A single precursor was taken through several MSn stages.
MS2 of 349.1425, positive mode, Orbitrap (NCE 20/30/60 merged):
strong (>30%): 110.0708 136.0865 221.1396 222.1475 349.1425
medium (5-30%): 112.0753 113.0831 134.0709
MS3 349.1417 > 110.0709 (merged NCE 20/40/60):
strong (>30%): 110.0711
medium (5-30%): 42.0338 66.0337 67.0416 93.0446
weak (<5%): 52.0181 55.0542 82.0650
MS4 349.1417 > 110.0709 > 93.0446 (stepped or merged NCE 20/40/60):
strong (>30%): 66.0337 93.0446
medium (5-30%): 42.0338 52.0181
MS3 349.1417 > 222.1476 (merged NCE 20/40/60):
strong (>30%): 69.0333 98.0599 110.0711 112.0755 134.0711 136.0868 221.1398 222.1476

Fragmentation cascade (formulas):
C17H22ClN4O2+ -(C12H14ClNO2)-> C5H8N3+ -(H3N)-> C5H5N2+
C17H22ClN4O2+ -(C6H4ClO)-> C11H18N4O+
Name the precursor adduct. [M+H]+. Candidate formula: C17H21ClN4O2. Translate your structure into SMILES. Cc1ccc(NCCNC(=O)C(C)(C)Oc2ccc(Cl)cc2)nn1.
